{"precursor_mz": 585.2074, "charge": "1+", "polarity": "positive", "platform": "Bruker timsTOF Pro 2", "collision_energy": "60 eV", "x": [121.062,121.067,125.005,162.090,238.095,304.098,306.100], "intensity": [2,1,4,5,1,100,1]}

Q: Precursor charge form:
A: [2M+Na]+
Q: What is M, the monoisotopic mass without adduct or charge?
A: 281.1086
Q: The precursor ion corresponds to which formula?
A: C28H38N2NaO6S2+
Q: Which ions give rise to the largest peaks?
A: 304.098 C14H19NNaO3S+, 162.090 C8H13NNaO+, 125.005 C6H5OS+
Q: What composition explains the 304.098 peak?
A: C14H19NNaO3S+
Q: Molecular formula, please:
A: C14H19NO3S
Q: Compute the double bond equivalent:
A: 6
Q: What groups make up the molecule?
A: carboxylic acid; amide; piperidine; thiophene
Q: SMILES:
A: Cc1cscc1C(=O)N1CCCCC1CCC(=O)O
